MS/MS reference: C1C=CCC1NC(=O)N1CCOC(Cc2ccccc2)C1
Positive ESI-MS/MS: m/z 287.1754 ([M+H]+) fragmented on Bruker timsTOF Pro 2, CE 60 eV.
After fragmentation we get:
117.0705 7 C9H9+
115.0551 13 C9H7+
91.0549 100 C7H7+
74.0604 2 C3H8NO+
65.0391 4 C5H5+
CCS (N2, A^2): 167.8
